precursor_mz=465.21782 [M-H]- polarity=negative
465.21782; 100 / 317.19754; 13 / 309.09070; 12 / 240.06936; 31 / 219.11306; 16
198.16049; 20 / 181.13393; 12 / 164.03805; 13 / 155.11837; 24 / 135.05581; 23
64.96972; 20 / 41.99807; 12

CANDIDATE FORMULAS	C22H34N4O5S (+0.2 ppm), C24H44Cl2S2 (-2.3 ppm), C19H32F2N4O7 (+2.6 ppm); 90 CHNOPSFCl formulas within 5 ppm
FORMULA	C22H34N4O5S
PRECURSOR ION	C22H33N4O5S-
FRAGMENTS	240.06936 C11H14NO3S-, 155.11837 C8H15N2O-, 135.05581 C7H7N2O-
DIAGNOSTIC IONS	41.99807 = cyanate
GROUPS	amide, tertiary amine, sulfonamide, benzene ring, piperazine
SMILES	C(=O)(c1ccc(S(=O)(=O)NCC2CCCO2)cc1)N1CCN(CC(=O)NC(C)CC)CC1
INSTRUMENT	Orbitrap ID-X
COLLISION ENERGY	stepped or merged NCE 20/45/60
